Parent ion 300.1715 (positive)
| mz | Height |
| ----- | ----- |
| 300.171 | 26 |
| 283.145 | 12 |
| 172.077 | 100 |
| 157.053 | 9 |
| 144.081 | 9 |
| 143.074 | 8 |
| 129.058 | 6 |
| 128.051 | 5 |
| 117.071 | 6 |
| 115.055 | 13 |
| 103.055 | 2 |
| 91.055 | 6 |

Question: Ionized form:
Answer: [M+H]+
Question: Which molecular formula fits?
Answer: C17H21N3O2
Question: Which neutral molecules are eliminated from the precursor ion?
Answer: H3N (ammonia) to 283.145
Question: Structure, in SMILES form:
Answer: CC1CN(C(=O)c2ccc(C(C)(C)C#N)cc2)CC1C(N)=O
Question: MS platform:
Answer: Bruker timsTOF Pro 2
Question: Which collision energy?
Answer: stepped 20/40/60 eV
Question: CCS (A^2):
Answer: 179.7
